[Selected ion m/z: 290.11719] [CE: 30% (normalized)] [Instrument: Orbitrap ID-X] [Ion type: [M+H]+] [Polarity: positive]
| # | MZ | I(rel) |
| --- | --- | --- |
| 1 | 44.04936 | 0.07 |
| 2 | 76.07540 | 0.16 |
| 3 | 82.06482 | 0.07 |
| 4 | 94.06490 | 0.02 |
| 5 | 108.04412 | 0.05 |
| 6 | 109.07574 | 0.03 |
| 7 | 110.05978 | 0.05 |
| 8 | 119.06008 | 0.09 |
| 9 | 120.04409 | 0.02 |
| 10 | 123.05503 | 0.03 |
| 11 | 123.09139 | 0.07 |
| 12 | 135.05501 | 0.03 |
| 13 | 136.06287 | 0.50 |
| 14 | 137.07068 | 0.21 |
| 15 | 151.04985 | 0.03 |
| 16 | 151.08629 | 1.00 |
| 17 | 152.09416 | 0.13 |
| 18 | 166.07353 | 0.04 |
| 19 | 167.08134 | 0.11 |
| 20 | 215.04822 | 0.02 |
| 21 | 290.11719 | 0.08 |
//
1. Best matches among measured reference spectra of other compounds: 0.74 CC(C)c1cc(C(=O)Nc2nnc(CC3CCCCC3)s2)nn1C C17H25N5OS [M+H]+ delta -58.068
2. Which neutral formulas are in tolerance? C9H13F2N7O2 (+0.1 ppm), C11H19N3O4S (+1.0 ppm), C10H17FN5O2P (-1.6 ppm), C14H15F4NO (+3.2 ppm); 17 CHNOPSFCl formulas within 5 ppm
3. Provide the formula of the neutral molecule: C11H19N3O4S
4. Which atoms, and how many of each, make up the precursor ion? C11H20N3O4S+
5. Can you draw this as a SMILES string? c1c(OC)ncc(NCCOC)c1S(=O)(=O)NCC
